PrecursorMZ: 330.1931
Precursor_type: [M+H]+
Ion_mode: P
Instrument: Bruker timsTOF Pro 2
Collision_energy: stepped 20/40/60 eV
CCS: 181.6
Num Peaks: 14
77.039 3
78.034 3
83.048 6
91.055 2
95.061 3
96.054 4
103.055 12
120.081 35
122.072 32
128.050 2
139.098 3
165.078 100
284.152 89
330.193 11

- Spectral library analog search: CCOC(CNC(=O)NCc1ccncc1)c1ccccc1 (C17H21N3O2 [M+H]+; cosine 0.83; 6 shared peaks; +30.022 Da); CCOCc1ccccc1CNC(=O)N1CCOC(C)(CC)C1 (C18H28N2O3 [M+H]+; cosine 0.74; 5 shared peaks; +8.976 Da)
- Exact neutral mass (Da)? 329.1852
- What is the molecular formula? C17H23N5O2
- Main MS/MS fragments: 284.152 C15H18N5O+; 165.078 C7H9N4O+; 122.072 C6H8N3+; 120.081 C8H10N+; 103.055 C8H7+; 95.061 C5H7N2+; 83.048 C5H7O+; 77.039 C6H5+
- Which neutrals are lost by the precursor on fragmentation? C2H6O (ethanol) to 284.152
- Functional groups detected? urea; benzene ring
- Which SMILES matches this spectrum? c1ccc(C(CNC(=O)NC2CCc3ncnn3C2)OCC)cc1
